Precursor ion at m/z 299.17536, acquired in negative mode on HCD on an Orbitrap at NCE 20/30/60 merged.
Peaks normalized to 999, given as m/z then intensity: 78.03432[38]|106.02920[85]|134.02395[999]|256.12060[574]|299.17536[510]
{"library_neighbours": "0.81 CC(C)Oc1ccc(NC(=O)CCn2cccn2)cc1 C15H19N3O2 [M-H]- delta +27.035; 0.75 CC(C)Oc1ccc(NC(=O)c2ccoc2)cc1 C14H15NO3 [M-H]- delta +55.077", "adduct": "[M-H]-", "formula": "C18H24N2O2", "precursor_ion": "C18H23N2O2-", "fragments": "256.12060 C15H16N2O2-; 134.02395 C7H4NO2-; 106.02920 C6H4NO-; 78.03432 C5H4N-", "smiles": "CC(C)Oc1ccc(NC(=O)C(C(C)C)n2cccc2)cc1"}
